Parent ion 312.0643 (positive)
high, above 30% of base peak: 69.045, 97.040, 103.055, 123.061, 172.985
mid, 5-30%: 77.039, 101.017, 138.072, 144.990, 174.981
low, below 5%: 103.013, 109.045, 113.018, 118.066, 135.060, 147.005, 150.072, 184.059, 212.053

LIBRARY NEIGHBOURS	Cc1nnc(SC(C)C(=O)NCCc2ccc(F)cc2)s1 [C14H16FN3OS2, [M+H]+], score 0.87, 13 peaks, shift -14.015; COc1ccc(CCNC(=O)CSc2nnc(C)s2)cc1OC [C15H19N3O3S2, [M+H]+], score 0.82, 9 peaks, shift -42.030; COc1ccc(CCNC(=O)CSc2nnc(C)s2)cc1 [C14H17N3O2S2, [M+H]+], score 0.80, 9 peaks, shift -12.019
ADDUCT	[M+H]+
CANDIDATE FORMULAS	C13H14FN3OS2 (+2.5 ppm), C12H10F5NO3 (-3.4 ppm), C9H11F6NO4 (-7.1 ppm), C11H18ClNO5S (-7.7 ppm); 66 CHNOPSFCl formulas within 10 ppm
FORMULA	C13H14FN3OS2
DIAGNOSTIC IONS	109.045 = fluorobenzyl, 77.039 = phenyl
SMILES	Cc1nnc(SCC(=O)NCCc2ccccc2F)s1
INSTRUMENT	Bruker timsTOF Pro 2
COLLISION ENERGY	40 eV
CCS	167.5
